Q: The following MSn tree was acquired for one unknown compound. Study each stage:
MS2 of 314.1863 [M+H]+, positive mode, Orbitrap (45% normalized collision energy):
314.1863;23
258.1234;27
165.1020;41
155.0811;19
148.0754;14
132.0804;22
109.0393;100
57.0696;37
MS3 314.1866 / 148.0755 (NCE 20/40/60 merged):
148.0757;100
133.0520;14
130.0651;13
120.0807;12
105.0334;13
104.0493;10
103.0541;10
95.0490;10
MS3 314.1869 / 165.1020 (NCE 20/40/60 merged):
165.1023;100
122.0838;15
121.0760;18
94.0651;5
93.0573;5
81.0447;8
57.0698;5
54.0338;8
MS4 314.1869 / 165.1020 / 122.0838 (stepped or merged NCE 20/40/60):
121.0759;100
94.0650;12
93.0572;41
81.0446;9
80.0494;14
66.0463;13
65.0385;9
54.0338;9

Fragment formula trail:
C18H24N3O2+, minus C9H14N2O gives C9H10NO+
C18H24N3O2+, minus C9H11NO gives C9H13N2O+, minus C2H3O gives C7H10N2+
Q: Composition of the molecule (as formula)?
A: C18H23N3O2
Q: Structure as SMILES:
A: Cn1nc(C(C)(C)C)cc1C(=O)N1CC(CO)c2ccccc21
